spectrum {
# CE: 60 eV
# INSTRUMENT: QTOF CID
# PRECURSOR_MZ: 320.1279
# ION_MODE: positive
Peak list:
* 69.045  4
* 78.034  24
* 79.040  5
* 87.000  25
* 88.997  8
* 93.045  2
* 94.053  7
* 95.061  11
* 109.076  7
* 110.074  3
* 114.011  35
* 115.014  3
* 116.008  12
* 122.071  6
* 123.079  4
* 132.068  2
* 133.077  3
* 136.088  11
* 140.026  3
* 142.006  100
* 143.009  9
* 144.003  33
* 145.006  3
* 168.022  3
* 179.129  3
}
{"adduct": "[M+H]+", "formula": "C15H18ClN5O", "smiles": "C(=O)(c1cc(Cl)cn1C)N1CCN(c2ccnc(C)n2)CC1"}
